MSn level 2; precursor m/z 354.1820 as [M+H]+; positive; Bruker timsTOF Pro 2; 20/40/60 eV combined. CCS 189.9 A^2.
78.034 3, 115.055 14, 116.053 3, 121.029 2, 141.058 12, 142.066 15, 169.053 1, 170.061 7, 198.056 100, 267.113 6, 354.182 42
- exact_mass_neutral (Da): 353.1739
- Molecular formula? C20H23N3O3
- Title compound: 4-{1-[4-(pyridin-3-yloxy)benzoyl]pyrrolidin-3-yl}morpholine
- SMILES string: O=C(c1ccc(Oc2cccnc2)cc1)N1CCC(N2CCOCC2)C1
